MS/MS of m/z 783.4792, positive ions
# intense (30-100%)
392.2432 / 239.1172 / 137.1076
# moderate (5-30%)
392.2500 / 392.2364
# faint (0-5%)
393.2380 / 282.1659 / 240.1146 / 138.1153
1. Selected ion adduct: [2M+H]+
2. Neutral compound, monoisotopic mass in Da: 391.2372
3. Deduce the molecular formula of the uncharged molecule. C23H29N5O
4. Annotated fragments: 392.2432 C23H30N5O+; 239.1172 C15H15N2O+; 138.1153 C8H14N2+; 137.1076 C8H13N2+
5. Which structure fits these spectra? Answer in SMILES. n1c(C(=O)NCCc2c(C)nn(C)c2C)c2c(n1-c1ccccc1)CCCCC2
6. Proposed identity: 1-phenyl-N-[2-(1,3,5-trimethyl-1H-pyrazol-4-yl)ethyl]-1H,4H,5H,6H,7H,8H-cyclohepta[c]pyrazole-3-carboxamide
7. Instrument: Bruker timsTOF Pro 2
8. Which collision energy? 60 eV
9. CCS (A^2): 284.2
